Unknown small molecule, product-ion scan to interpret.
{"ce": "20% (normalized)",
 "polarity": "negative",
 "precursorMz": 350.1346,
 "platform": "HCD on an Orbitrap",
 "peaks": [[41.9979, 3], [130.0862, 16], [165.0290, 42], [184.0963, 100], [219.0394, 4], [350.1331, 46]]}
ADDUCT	[M-H]-
FORMULA	C16H21N3O6
SMILES	CC(C)CC(NC(=O)CCNC(=O)c1ccc([N+](=O)[O-])cc1)C(=O)O
NAME	N-((4-nitrophenyl)carbonyl)-beta-alanylleucine
